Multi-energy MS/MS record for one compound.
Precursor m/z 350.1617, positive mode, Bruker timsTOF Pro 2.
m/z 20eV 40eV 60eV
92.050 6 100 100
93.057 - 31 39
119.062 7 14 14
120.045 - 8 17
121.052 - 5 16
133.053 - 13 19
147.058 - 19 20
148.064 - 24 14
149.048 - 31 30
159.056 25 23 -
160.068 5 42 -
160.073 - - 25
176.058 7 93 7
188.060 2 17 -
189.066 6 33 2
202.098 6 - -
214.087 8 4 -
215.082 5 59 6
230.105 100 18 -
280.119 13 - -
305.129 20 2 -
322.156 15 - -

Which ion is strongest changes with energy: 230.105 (C11H12N5O+) at the low end, 92.050 (C6H6N+) at the high end.
- Fragmented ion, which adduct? [M+H]+
- Annotate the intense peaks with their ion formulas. 280.119 C15H14N5O+, 230.105 C11H12N5O+, 133.053 C6H5N4+, 121.052 C5H5N4+, 120.045 C7H6NO+, 93.057 C6H7N+, 92.050 C6H6N+
- What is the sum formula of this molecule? C19H19N5O2
- Structure, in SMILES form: C(C)C1CN(C(=O)c2cn(Cc3ccccn3)nn2)c2ccccc2O1
